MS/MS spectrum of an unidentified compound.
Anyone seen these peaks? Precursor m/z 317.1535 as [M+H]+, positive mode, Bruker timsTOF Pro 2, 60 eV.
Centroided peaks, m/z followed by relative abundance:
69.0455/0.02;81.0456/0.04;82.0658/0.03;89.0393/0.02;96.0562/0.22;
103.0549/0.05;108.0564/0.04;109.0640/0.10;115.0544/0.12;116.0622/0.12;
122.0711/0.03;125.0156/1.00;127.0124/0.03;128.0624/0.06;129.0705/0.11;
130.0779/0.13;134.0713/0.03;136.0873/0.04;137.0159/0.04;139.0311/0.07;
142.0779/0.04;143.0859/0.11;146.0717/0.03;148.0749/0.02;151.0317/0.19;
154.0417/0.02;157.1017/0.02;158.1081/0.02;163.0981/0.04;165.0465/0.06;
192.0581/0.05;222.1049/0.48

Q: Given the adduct [M+H]+, what is the neutral mass? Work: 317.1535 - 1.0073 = 316.1462 Da.
Only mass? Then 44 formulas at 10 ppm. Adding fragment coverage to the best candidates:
C13H22FN4O2P -0.7 ppm, 99%
C12H18F2N6O2 +0.9 ppm, 99%
C17H21ClN4 +2.4 ppm, 99%
C15H17FN6O +4.5 ppm, 98%
Rather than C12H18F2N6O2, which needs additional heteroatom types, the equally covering C17H21ClN4 is selected (+2.4 ppm, RDBE 9).
Fragment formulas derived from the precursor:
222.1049 C13H17ClN+, loss of C4H5N3
151.0317 C9H8Cl+, loss of C8H14N4
130.0779 C10H10+, loss of C7H12ClN4
125.0156 C7H6Cl+, loss of C10H16N4; chlorobenzyl
116.0622 C9H8+, loss of C8H14ClN4
115.0544 C9H7+, loss of C8H15ClN4
96.0562 C4H6N3+, loss of C13H16ClN
The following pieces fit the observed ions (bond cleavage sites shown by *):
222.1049 *CN1CCC(C)(c2cccc(Cl)c2)CC1
96.0562 *c1nccc(N)n1
Pretty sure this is CC1(c2cccc(Cl)c2)CCN(Cc2nccc(N)n2)CC1 - formula checks out as C17H21ClN4.
